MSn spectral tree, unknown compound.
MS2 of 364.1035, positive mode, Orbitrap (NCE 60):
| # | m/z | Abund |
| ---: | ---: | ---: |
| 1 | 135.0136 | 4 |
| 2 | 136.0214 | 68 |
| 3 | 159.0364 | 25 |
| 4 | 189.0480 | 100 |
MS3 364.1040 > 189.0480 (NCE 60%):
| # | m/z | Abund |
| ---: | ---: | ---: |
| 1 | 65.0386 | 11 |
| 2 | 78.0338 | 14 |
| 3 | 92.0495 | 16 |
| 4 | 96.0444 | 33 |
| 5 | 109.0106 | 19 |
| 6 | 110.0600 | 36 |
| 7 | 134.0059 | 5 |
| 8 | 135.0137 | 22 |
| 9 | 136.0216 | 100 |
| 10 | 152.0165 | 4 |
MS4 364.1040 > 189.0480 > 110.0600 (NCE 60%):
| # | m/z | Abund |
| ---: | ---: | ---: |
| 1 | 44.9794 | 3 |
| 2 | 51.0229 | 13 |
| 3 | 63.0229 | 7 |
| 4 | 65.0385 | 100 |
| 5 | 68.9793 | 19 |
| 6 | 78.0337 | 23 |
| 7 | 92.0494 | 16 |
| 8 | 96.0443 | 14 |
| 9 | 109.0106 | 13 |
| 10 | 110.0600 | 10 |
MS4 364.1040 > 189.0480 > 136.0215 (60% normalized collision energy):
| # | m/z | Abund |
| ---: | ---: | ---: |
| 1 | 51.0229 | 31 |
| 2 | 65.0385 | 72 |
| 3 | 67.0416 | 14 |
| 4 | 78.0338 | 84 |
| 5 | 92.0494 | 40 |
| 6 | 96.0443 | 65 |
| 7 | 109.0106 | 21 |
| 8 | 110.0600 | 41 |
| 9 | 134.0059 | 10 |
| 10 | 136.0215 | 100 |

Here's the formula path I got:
C16H16F2N5OS+ -(C6H7F2N3O)-> C10H9N2S+ -(C3H3N)-> C7H6NS+
1. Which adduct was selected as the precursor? [M+H]+
2. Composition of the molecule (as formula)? C16H15F2N5OS
3. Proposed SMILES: Cn1ncc(C(=O)NCCc2nc(-c3ccccn3)cs2)c1C(F)F
